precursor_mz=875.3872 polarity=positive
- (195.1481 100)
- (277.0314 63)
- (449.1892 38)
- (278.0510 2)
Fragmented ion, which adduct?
[2M+Na]+
Deduce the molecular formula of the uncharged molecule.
C19H25F3N6O2
Structural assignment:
CC1CN(CC(C)(C)O)CCN1C(=O)Nc1ccn(-c2ncccc2C(F)(F)F)n1
Which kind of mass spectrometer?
Bruker timsTOF Pro 2
CE:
60 eV
Collision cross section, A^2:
288.1
